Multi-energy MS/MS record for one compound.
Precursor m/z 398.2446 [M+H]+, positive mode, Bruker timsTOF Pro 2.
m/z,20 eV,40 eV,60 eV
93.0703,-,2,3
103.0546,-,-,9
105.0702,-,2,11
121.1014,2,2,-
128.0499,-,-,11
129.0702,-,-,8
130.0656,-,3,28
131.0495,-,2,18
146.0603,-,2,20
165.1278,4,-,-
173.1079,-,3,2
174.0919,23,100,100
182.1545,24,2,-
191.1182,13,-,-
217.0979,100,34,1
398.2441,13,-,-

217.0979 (C12H13N2O2+) dominates at low energy and 174.0919 (C11H12NO+) at high energy.
- Identify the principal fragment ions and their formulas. 217.0979 C12H13N2O2+; 191.1182 C11H15N2O+; 182.1545 C11H20NO+; 174.0919 C11H12NO+; 146.0603 C9H8NO+; 131.0495 C9H7O+; 130.0656 C9H8N+; 128.0499 C9H6N+
- Formula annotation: C23H31N3O3
- Proposed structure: c1ccc2c(c1)CCN(CCNC(=O)N1CC3(CCC3)C1C1CCOCC1)C2=O
